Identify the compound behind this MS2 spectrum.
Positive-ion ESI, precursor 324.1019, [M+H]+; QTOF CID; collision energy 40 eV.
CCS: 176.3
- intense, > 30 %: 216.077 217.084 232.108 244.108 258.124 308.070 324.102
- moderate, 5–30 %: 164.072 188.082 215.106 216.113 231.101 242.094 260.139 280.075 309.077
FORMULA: C14H17N3O4S
SMILES: COc1ccc(-c2nnc3n2CCS(=O)(=O)CC3)cc1OC
